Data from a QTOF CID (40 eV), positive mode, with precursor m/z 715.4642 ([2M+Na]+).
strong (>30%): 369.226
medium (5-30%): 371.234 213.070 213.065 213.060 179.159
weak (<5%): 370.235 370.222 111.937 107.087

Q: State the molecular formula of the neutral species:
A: C19H30N4O2
Q: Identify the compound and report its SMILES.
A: CC(C)CN1CCC(CNC(=O)NCCC(=O)Nc2ccccc2)C1
Q: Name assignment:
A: 3-[({[1-(2-methylpropyl)pyrrolidin-3-yl]methyl}carbamoyl)amino]-N-phenylpropanamide
